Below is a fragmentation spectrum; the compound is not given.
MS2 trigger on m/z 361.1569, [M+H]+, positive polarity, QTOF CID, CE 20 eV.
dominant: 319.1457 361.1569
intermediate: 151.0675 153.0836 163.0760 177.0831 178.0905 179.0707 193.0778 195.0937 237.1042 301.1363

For [M+H]+ the neutral molecule weighs 361.1569 - 1.0073 = 360.1496.
10 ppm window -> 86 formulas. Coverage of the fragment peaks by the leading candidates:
C16H22F2N2O5 -0.2 ppm, 100%
C20H25O4P +1.6 ppm, 100%
C19H21FN2O4 +3.0 ppm, 100%
Fragment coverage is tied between C19H21FN2O4 and C20H25O4P; the assignment is C19H21FN2O4 (+3.0 ppm, RDBE 10).
Product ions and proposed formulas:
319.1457 C17H20FN2O3+, loss of C2H2O
237.1042 C12H14FN2O2+, loss of C7H8O2
195.0937 C10H12FN2O+, loss of C9H10O3
193.0778 C10H10FN2O+, loss of C9H12O3
178.0905 C10H11FN2+, loss of C9H11O4
177.0831 C10H10FN2+, loss of C9H12O4
153.0836 C8H10FN2+, loss of C11H12O4
Portions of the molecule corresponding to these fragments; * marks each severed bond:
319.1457 *CN(CC(O)COc1ccc(OC)cc1)c1ccc(F)cc1N*
237.1042 *CC(O)CN1CCC(=O)Nc2cc(F)ccc21
195.0937 *CN1CCC(=O)Nc2cc(F)ccc21
193.0778 *CN1CCC(=O)Nc2cc(F)ccc21
Structure: COc1ccc(OCC(O)CN2CCC(=O)Nc3cc(F)ccc32)cc1 (C19H21FN2O4).
No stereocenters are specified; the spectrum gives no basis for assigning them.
